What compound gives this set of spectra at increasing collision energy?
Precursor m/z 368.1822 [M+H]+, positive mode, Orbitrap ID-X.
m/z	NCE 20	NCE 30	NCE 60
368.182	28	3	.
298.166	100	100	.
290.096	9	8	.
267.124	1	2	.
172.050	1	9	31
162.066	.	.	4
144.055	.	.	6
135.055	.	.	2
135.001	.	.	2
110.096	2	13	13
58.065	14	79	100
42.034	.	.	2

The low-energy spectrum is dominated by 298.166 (C16H20N5O+), the high-energy spectrum by 58.065 (C3H8N+).
- Give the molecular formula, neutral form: C18H21N7O2
- Structure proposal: O=C(NCC1CCCN(Cc2ncon2)C1)c1cccc(-n2cncn2)c1
